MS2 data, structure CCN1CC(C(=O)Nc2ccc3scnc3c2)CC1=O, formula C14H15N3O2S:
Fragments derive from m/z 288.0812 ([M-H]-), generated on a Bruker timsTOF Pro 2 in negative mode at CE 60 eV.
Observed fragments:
Peak m/z;height %;assignment
148.010;100;C7H4N2S-
149.018;78;C7H5N2S-
117.045;66;
115.029;17;
201.012;16;C10H5N2OS-
174.997;14;C8H3N2OS-
120.998;11;
169.040;6;
98.060;6;C5H8NO-
203.027;5;C10H7N2OS-
159.002;4;C8H3N2S-
173.018;3;C9H5N2S-
126.056;2;C6H8NO2-
160.023;2;
CCS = 172.0
